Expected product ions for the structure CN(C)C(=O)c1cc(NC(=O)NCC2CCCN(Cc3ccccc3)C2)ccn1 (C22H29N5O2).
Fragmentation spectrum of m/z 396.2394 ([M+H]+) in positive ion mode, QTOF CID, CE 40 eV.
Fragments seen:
high: 91.0546 [C7H7+],166.0982 [C8H12N3O+],192.0774 [C9H10N3O2+],231.1499 [C14H19N2O+]. mid: 93.0451 [C5H5N2+],119.0243 [C6H3N2O+],121.0401 [C6H5N2O+],147.0194 [C7H3N2O2+],175.0870 [C10H11N2O+],188.1436 [C13H18N+],205.1707 [C13H21N2+]. low: 139.0868 [C7H11N2O+].
CCS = 187.8
